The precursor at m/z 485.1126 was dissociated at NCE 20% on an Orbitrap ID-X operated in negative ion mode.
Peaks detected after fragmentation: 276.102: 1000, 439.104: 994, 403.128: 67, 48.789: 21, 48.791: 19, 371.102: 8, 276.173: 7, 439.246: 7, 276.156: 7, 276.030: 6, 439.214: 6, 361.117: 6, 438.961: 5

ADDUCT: [M+HCOO]-
FORMULA: C23H21ClN2O5
NAME: RSL3
SMILES: COC(=O)c1ccc(C2c3[nH]c4ccccc4c3CC(C(=O)OC)N2C(=O)CCl)cc1
